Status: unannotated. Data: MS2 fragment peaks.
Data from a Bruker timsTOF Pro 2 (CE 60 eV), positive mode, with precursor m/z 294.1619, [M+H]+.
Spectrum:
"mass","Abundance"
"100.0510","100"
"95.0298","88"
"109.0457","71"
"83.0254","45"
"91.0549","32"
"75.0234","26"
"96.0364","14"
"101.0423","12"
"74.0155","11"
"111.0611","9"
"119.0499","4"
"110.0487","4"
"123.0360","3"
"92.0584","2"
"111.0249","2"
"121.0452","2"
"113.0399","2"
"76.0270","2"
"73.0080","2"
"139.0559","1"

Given [M+H]+, one obtains M = 294.1619 - 1.0073 = 293.1546 Da.
Formula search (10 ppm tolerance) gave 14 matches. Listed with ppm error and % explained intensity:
C8H20FN9S -0.1 ppm, 76%
C15H20FN3O2 +2.3 ppm, 94%
C8H17F2N9O +7.5 ppm, 88%
The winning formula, C15H20FN3O2, shows a +2.3 ppm deviation and RDBE 7.
Peak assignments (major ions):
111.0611 C7H8F+, loss of C8H13N3O2
109.0457 C7H6F+, loss of C8H15N3O2; fluorobenzyl
100.0510 C3H6N3O+, loss of C12H15FO
95.0298 C6H4F+, loss of C9H17N3O2
75.0234 C6H3+, loss of C9H18FN3O2
Candidate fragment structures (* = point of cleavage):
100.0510 *n1nc(C)n(*)c1=O
95.0298 *c1ccc(F)cc1
75.0234 *c1ccc(*)cc1
This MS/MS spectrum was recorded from C(Cn1c(C)nn(C(C)(C)C)c1=O)Oc1ccc(F)cc1, which has the formula C15H20FN3O2.
